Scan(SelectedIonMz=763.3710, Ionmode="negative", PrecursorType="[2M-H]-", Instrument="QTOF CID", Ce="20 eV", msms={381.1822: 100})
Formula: C22H26N2O4
Fragments: 381.1822 C22H25N2O4-
